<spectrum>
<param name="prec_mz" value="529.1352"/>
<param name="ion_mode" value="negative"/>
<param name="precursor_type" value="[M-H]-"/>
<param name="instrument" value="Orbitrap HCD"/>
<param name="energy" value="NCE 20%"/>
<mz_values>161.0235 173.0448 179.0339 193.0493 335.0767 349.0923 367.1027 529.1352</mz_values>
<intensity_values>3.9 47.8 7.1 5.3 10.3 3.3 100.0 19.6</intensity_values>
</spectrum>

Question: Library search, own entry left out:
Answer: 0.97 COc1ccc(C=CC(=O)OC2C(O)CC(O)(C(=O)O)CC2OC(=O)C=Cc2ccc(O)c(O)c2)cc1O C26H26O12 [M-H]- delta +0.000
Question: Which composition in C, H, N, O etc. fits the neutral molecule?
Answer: C26H26O12
Question: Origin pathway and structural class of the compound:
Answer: Shikimates and Phenylpropanoids / Phenylpropanoids (C6-C3)
Question: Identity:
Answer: 4-Caffeoyl-5-feruloylquinic acid
Question: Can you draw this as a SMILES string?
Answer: COc1cc(C=CC(=O)OC2CC(O)(C(=O)O)CC(O)C2OC(=O)C=Cc2ccc(O)c(O)c2)ccc1O
Question: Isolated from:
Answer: Coffea canephora
